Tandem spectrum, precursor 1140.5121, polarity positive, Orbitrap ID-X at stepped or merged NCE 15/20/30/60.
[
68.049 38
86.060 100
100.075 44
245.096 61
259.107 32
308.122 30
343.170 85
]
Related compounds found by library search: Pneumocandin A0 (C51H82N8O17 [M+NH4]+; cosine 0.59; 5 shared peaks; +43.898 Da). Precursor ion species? [M+H]+. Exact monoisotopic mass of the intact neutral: 1139.5063. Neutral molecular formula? C58H73N7O17. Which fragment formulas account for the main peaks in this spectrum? 343.170 C24H23O2+. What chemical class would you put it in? Carboxylic acids and derivatives / Amino acids, peptides, and analogues. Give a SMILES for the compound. CCCCCOc1ccc(-c2ccc(-c3ccc(C(=O)NC4CC(O)C(O)NC(=O)C5C(O)C(C)CN5C(=O)C(C(C)O)NC(=O)C(C(O)C(O)c5ccc(O)cc5)NC(=O)C5CC(O)CN5C(=O)C(C(C)O)NC4=O)cc3)cc2)cc1. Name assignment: Anidulafungin.
